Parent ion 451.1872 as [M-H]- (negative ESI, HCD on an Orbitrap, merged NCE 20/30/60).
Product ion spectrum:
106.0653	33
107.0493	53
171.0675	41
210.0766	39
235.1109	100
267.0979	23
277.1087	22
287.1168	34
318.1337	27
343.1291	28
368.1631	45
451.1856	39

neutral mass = 452.1961
precursor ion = C26H23N6O2-
fragments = 368.1631 C25H22NO2-; 287.1168 C19H15N2O-; 235.1109 C17H15O-; 210.0766 C11H8N5-; 107.0493 C7H7O-
formula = C26H24N6O2
rdbe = 18
groups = amide; aniline nitrogen; benzene ring
smiles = CC1=C(C(=O)Nc2ccccc2C)C(c2ccccc2OCc2ccccc2)n2nnnc2N1
